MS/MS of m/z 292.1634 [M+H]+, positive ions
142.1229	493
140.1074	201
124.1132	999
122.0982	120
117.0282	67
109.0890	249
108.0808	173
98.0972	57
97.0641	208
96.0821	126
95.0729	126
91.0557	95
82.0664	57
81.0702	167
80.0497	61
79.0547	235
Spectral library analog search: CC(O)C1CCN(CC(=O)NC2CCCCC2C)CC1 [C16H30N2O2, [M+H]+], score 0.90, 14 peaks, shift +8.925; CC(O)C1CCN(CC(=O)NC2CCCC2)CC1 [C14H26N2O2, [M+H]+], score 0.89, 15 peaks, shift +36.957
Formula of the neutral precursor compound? C13H20F3N3O
Precursor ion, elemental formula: C13H21F3N3O+
Label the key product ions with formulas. 142.1229 C8H16NO+, 124.1132 C8H14N+, 109.0890 C7H11N+
Count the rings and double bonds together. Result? 4
Substructure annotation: alcohol; tertiary amine; piperidine; imidazole; trifluoromethyl
Translate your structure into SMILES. CC(O)C1CCN(Cc2nccn2CC(F)(F)F)CC1
MS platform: Bruker timsTOF Pro 2
Collision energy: 60 eV
Collision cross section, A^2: 162.3
